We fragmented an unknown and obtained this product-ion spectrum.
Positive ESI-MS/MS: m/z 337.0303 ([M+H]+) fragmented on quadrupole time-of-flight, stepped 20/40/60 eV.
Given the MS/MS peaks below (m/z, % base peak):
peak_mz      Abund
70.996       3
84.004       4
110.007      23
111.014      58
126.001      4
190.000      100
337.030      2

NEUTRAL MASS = 336.0214
PRECURSOR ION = C12H12F3N2O2S2+
FRAGMENTS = 190.000 C6H8NO2S2+
FORMULA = C12H11F3N2O2S2
RDBE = 7
GROUPS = aniline nitrogen; benzene ring; thiazole; aryl fluoride
SMILES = CS(=O)(=O)Cc1nc(CNc2c(F)cc(F)cc2F)cs1
NAME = 2,4,6-trifluoro-N-{[2-(methanesulfonylmethyl)-1,3-thiazol-4-yl]methyl}aniline
